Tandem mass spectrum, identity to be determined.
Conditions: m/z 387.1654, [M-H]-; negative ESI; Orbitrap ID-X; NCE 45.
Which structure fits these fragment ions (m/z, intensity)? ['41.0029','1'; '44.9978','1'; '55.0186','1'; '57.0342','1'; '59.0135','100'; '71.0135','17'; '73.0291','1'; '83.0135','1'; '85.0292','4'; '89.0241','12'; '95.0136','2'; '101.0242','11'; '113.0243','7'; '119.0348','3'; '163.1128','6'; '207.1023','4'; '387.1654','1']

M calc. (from [M-H]-): 387.1654 + 1.0073 = 388.1727 Da
Even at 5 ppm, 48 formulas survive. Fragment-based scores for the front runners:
C12H21FN10O4 -1.2 ppm, 100%
C18H28O9 -1.7 ppm, 100%
C19H32O4S2 -3.9 ppm, 100%
Equal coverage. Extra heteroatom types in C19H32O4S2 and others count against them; C18H28O9 stands (-1.7 ppm, RDBE 5).
Main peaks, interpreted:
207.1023 C12H15O3-, loss of a hexose (C6H12O6)
163.1128 C11H15O-, loss of C7H12O8
113.0243 C5H5O3-, loss of C13H22O6; hexuronic-acid or hexose ring fragment
101.0242 C4H5O3-, loss of C14H22O6
89.0241 C3H5O3-, loss of C15H22O6
71.0135 C3H3O2-, loss of C15H24O7
59.0135 C2H3O2-, loss of C16H24O7; acetate or sugar cross-ring ion
Bond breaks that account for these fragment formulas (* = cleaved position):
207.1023 *CCC=CCC1C(=O)CCC1CC(=O)O
163.1128 *CCC=CCC1C(=O)CCC1C*
101.0242 *C(O)C(O)C(*)CO
71.0135 *C(*)CC(=O)O
Biosynthesis-based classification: Fatty acids; Fatty acyl glycosides
The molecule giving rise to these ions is O=C(O)CC1CCC(=O)C1CC=CCCOC1OC(CO)C(O)C(O)C1O (C18H28O9).
WARNING: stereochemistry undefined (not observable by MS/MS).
